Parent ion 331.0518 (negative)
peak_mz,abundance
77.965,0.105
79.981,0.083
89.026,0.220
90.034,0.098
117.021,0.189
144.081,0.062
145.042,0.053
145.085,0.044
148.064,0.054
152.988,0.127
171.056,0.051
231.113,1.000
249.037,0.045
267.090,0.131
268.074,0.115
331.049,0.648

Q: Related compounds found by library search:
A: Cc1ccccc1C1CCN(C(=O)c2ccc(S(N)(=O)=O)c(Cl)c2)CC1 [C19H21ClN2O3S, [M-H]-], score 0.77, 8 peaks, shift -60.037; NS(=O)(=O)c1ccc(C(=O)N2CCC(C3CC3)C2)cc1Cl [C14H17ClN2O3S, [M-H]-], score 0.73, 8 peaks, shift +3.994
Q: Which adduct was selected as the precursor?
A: [M-H]-
Q: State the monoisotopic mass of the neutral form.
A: 332.0598
Q: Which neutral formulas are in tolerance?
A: C13H17ClN2O4S (-2.0 ppm), C12H15ClFN4O2P (-4.3 ppm), C11H10F2N4O6 (+6.7 ppm), C9H12F4N4O3S (+7.4 ppm); 99 CHNOPSFCl formulas within 10 ppm
Q: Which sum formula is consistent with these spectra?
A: C13H17ClN2O4S
Q: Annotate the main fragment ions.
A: 79.981 H2NO2S-, 77.965 NO2S-
Q: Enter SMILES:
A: CN(CC1CCCO1)C(=O)c1ccc(S(N)(=O)=O)cc1Cl
Q: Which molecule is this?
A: 2-chloro-N-methyl-N-[(oxolan-2-yl)methyl]-4-sulfamoylbenzamide
Q: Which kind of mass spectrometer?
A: Bruker timsTOF Pro 2
Q: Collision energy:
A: 40 eV
Q: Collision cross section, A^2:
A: 188.8
